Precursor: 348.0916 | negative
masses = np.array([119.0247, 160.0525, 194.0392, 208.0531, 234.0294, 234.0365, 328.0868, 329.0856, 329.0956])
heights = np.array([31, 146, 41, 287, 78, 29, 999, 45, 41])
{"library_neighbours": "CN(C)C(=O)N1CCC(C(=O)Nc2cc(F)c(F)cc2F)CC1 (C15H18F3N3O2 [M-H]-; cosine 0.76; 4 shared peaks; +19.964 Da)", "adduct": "[M-H]-", "formula": "C17H17ClFN3O2", "neutral_losses": "FH (hydrogen fluoride) to 328.0868", "groups": "amide; benzene ring; pyridine; aryl fluoride; aryl chloride", "smiles": "c1c(Cl)ccc(C(C)(C)C(=O)NCC(=O)Nc2cccnc2)c1F", "instrument": "Bruker timsTOF Pro 2", "collision_energy": "20 eV", "ccs": "184.9"}
